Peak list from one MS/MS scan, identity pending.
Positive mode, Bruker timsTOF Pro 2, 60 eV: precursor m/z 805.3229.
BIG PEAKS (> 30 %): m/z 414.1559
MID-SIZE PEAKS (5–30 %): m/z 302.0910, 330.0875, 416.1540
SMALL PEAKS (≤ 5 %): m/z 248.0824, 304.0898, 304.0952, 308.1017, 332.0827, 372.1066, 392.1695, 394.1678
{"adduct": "[2M+Na]+", "formula": "C20H26ClN3O3", "smiles": "CC(C)c1noc(CCC(=O)N2CCCC(COc3ccccc3Cl)C2)n1"}
